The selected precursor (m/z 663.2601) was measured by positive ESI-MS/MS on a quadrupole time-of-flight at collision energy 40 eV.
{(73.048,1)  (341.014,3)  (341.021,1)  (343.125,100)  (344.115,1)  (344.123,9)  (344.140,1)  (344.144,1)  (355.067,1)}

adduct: [2M+Na]+
formula: C14H19F3N2O3
